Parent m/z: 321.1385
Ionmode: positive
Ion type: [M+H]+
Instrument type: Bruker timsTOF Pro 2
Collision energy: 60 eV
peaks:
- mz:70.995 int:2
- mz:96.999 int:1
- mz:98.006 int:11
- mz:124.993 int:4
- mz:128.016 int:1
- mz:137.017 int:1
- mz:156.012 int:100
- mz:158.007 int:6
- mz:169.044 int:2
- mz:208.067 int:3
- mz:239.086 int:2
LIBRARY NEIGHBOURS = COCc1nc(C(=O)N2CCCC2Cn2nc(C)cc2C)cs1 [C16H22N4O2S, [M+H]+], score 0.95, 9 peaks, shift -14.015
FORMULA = C15H20N4O2S
FRAGMENTS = 208.067 C10H12N2OS+; 156.012 C6H6NO2S+; 98.006 C4H4NS+
SMILES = COCc1nc(C(=O)N2CCCC2Cn2cc(C)cn2)cs1
NAME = 2-(methoxymethyl)-4-{2-[(4-methyl-1H-pyrazol-1-yl)methyl]pyrrolidine-1-carbonyl}-1,3-thiazole
